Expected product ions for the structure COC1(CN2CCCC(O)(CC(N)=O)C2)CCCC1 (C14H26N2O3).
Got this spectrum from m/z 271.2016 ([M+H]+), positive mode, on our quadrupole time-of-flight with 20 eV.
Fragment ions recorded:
(239.1762,100%) C13H23N2O2+; (271.2020,74%) C14H27N2O3+; (221.1655,24%) C13H21N2O+; (180.1394,8%) C11H18NO+; (253.1920,3%) C14H25N2O2+
Collision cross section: 161.6
